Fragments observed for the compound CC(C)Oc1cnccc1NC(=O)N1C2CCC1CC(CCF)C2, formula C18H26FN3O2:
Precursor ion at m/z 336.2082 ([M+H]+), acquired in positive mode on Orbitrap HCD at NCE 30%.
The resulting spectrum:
137.0342 89 C6H5N2O2+
141.1067 7 C9H14F+
158.1335 100 C9H17FN+
179.0812 42 C9H11N2O2+
336.2079 28 C18H27FN3O2+
